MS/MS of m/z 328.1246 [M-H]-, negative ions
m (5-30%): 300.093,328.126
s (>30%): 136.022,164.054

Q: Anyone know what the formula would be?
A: C16H19N5OS
Q: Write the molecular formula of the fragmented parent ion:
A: C16H18N5OS-
Q: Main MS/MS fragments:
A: 300.093 C14H14N5OS-, 164.054 C9H10NS-, 136.022 C7H6NS-
Q: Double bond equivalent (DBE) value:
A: 10
Q: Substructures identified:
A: urea; thioether; benzene ring
Q: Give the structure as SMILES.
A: O=C(NCc1nnc2n1CCC2)NC1CCSc2ccccc21
Q: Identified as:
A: 1-(3,4-dihydro-2H-1-benzothiopyran-4-yl)-3-({5H,6H,7H-pyrrolo[2,1-c][1,2,4]triazol-3-yl}methyl)urea
Q: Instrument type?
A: Bruker timsTOF Pro 2
Q: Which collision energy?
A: 20 eV
Q: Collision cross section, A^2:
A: 176.1
